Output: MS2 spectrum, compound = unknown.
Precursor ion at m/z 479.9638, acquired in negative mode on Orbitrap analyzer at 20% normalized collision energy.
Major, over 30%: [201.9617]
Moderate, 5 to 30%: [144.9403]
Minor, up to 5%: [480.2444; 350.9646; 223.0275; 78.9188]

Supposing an [M-H]- ion, M works out to 479.9638 + 1.0073 = 480.9711 Da.
The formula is C18H14BrCl2N5O2 (+0.6 ppm, RDBE 13).
Fragment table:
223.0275 C10H8ClN2O2-, loss of C8H5BrClN3
144.9403 C3H2BrN2-, loss of C15H11Cl2N3O2
For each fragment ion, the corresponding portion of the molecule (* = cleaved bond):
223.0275 *C(=O)Nc1c(C)cc(Cl)cc1C(=O)NC
144.9403 *c1cc(Br)nn1*
These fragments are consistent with Chlorantraniliprole, C18H14BrCl2N5O2 (CNC(=O)c1cc(Cl)cc(C)c1NC(=O)c1cc(Br)nn1-c1ncccc1Cl).
Is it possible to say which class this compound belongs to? Pyrazolylpyridines
